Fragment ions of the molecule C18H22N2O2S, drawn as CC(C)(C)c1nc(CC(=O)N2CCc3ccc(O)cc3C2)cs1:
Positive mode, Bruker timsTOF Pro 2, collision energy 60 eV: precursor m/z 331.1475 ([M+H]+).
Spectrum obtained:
mz,intensity,formula
98.0061,100,C4H4NS+
121.0651,74,C8H9O+
105.0700,39,C8H9+
70.9950,35,
154.0690,27,C8H12NS+
133.0653,17,C9H9O+
150.0917,11,C9H12NO+
103.0542,11,C8H7+
CCS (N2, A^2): 185.2
